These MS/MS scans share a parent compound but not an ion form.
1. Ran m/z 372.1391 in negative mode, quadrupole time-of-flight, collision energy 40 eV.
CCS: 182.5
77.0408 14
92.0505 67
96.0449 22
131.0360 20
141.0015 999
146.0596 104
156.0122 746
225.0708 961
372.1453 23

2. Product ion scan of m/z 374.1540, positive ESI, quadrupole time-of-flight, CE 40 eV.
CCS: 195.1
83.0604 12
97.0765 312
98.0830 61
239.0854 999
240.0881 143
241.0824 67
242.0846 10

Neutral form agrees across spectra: 373.1464 from 372.1391 as [M-H]-, 373.1467 from 374.1540 as [M+H]+.
Q: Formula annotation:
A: C19H23N3O3S
Q: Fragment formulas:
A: from the [M+H]+ precursor, 97.0765 C5H9N2+
Q: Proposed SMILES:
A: O=C(CCN1CCN(S(=O)(=O)c2ccccc2)CC1)Nc1ccccc1
